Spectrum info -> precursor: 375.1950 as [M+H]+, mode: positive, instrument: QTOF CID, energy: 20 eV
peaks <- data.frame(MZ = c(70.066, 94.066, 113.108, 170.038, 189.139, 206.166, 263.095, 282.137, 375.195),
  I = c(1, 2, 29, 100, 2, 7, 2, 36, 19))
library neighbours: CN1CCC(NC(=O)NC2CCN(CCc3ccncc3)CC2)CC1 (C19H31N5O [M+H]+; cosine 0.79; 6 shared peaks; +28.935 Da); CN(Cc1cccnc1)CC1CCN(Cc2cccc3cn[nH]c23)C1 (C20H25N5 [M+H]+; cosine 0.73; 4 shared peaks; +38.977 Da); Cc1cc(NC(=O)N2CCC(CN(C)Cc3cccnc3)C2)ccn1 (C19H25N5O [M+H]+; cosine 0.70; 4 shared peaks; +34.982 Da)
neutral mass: 374.1873
formula: C20H27ClN4O
fragments: 282.137 C14H21ClN3O+; 206.166 C12H20N3+; 170.038 C8H9ClNO+; 113.108 C6H13N2+
smiles: COc1ncc(C(C)NC2CCN(CCc3ccncc3)CC2)cc1Cl
